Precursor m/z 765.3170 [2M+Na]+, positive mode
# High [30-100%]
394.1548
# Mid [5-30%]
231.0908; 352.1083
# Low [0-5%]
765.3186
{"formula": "C20H22FN3O3", "fragments": "231.0908 C11H13FN2NaO+", "groups": "amide, lactam, benzene ring, pyridine, aryl fluoride", "smiles": "CC(C)Oc1cccnc1C(=O)NC1CCCN(c2ccccc2F)C1=O", "name": "N-[1-(2-fluorophenyl)-2-oxopiperidin-3-yl]-3-(propan-2-yloxy)pyridine-2-carboxamide", "instrument": "Bruker timsTOF Pro 2", "collision_energy": "stepped 20/40/60 eV", "ccs": "269.6"}
